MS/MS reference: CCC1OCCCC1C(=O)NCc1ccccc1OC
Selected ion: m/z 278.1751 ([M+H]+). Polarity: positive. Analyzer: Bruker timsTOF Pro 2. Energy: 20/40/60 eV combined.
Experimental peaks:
[121.066,1.00] <C8H9O+>
[91.055,0.74] <C7H7+>
[278.176,0.12] <C16H24NO3+>
[141.091,0.06] <C8H13O2+>
[93.070,0.06] <C7H9+>
[113.097,0.05] <C7H13O+>
[138.092,0.03] <C8H12NO+>
Collision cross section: 164.6
